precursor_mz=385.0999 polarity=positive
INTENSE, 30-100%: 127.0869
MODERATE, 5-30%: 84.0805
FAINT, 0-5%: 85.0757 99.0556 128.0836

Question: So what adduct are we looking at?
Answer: [M+Na]+
Question: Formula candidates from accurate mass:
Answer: C18H19FN2O3S (+1.8 ppm), C14H18N8S2 (+3.0 ppm), C13H17F3N6OS (-8.2 ppm), C16H27O3PS2 (-9.0 ppm); 118 CHNOPSFCl formulas within 10 ppm
Question: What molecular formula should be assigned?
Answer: C18H19FN2O3S
Question: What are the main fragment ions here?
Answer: 127.0869 C6H11N2O+; 84.0805 C5H10N+
Question: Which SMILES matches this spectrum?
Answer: Cc1cc(C(=O)NCCCN2CCOC2=O)sc1-c1ccc(F)cc1
Question: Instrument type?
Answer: Bruker timsTOF Pro 2
Question: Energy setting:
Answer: 60 eV
Question: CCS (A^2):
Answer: 199.9
